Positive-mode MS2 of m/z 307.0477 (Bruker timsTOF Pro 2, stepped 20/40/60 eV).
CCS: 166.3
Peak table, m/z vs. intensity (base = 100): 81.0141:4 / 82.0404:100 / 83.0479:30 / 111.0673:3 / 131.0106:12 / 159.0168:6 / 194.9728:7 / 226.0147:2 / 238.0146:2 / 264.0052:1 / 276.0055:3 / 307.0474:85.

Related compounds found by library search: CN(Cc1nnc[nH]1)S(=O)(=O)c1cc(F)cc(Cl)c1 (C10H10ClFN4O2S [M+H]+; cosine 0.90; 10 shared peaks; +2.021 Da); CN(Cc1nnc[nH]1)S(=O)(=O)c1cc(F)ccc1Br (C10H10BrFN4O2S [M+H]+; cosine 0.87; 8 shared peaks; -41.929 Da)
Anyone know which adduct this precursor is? [M+H]+
Monoisotopic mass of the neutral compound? 306.0398
Give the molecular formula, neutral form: C10H9F3N4O2S
Name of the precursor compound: 3,4,5-trifluoro-N-methyl-N-[(4H-1,2,4-triazol-3-yl)methyl]benzene-1-sulfonamide
SMILES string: CN(Cc1nnc[nH]1)S(=O)(=O)c1cc(F)c(F)c(F)c1
